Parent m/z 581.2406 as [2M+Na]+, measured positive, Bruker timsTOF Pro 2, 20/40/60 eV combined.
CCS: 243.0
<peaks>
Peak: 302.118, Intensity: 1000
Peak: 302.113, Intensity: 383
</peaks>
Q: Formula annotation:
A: C15H18FNO3
